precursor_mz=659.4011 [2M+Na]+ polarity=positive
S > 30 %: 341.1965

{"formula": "C17H26N4O2", "precursor_ion": "C34H52N8NaO4+", "instrument": "Bruker timsTOF Pro 2", "collision_energy": "40 eV", "ccs": "263.7"}
